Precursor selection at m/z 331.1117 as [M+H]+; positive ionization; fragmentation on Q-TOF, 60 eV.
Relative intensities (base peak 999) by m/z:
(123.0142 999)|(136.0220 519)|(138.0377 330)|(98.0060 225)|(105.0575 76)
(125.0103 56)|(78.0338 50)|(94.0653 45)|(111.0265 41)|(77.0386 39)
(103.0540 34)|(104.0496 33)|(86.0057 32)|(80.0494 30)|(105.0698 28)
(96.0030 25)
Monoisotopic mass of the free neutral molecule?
330.1038
Assigned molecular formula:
C17H18N2O3S
Please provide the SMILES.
O=C(CCc1ccc(C(=O)O)cc1)NC(c1nccs1)C1CC1
